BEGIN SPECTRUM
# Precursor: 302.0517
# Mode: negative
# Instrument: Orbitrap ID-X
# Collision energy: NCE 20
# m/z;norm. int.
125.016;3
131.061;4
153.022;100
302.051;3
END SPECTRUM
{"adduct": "[M-H]-", "formula": "C15H14ClN3S", "fragments": "153.022 C7H6ClN2-", "smiles": "c1ccc(Cl)c(C=NNC(=S)Nc2ccc(C)cc2)c1", "name": "2-chlorobenzaldehyde N-(4-methylphenyl)thiosemicarbazone"}
